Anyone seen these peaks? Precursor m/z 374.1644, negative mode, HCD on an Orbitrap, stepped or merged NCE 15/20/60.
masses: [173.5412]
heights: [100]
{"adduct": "[M+Cl]-", "formula": "C20H25N3O2"}
